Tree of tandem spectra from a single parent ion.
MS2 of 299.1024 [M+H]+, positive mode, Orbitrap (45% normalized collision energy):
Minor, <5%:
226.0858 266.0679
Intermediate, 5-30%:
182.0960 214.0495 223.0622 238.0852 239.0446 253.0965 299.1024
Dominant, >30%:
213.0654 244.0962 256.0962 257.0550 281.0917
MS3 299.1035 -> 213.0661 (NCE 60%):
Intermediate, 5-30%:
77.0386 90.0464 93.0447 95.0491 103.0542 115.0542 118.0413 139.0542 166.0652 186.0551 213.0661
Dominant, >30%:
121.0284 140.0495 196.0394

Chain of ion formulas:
C16H15N2O4+ -(C4H6O2)-> C12H9N2O2+
formula	C16H14N2O4
smiles	CC(C)c1ccc2oc3nc(N)c(C(=O)O)cc3c(=O)c2c1
name	amlexanox
